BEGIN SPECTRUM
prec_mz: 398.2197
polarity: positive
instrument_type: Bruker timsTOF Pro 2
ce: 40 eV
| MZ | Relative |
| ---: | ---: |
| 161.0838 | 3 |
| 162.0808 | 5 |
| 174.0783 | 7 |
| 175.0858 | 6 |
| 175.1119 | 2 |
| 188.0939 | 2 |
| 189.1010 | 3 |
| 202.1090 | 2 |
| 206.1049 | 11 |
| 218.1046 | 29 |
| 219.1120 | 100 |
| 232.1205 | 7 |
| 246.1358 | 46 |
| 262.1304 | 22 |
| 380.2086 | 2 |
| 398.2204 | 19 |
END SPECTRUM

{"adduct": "[M+H]+", "formula": "C21H27N5O3", "precursor_ion": "C21H28N5O3+", "smiles": "Cc1ccc(C)c(OCC(O)Cn2cnc3c(N4CCOCC4)ncnc32)c1C"}
